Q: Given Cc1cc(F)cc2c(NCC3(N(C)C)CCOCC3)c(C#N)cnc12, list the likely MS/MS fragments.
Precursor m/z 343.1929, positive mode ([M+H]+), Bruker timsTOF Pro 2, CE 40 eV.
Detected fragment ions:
+++ (over 30%) at m/z 97.065 [C6H9O+], 128.108 [C7H14NO+], 142.123 [C8H16NO+], 202.079 [C11H9FN3+], 268.122.
++ (5 to 30%) at m/z 67.056 [C5H7+], 79.054 [C6H7+], 96.080 [C6H10N+], 124.074, 214.083, 216.091, 227.100 [C14H12FN2+], 241.117 [C15H14FN2+], 252.098, 253.109, 253.118, 265.100, 268.132, 270.102, 281.106.
CCS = 181.4
